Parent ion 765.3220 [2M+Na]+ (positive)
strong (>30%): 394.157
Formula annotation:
C20H25N3O2S
Instrument:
Bruker timsTOF Pro 2
Energy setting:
40 eV
CCS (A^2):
286.9
